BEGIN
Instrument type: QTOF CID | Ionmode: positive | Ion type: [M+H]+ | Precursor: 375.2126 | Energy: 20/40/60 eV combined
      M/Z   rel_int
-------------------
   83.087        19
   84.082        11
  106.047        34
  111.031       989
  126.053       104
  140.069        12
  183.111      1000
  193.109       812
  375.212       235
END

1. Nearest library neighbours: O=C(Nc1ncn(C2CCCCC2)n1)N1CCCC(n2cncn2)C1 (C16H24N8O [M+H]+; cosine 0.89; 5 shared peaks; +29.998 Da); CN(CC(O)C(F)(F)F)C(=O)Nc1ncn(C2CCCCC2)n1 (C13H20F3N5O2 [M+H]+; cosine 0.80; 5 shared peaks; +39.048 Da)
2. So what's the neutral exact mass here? 374.2042
3. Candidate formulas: C10H30N8O5S (-1.8 ppm), C16H25F3N6O (+3.0 ppm), C17H33ClF2O4 (+4.8 ppm), C23H31FOS (-7.1 ppm); 57 CHNOPSFCl formulas within 10 ppm
4. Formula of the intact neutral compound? C16H25F3N6O
5. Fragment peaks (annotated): 193.109 C9H13N4O+, 183.111 C7H14F3N2+, 126.053 C4H7F3N+, 111.031 C3H3N4O+, 106.047 C4H6F2N+
6. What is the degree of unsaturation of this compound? 6
7. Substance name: N-(1-cyclohexyl-1H-1,2,4-triazol-3-yl)-3-methyl-4-(2,2,2-trifluoroethyl)piperazine-1-carboxamide
8. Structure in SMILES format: CC1CN(C(=O)Nc2ncn(C3CCCCC3)n2)CCN1CC(F)(F)F
